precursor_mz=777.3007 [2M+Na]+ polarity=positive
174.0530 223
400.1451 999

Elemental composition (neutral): C19H21F2N3O3. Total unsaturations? 10. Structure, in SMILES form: CC(O)(Cn1ccccc1=O)C(=O)N1CCN(c2c(F)cccc2F)CC1. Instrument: Bruker timsTOF Pro 2. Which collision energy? 20/40/60 eV combined. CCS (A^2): 271.1.
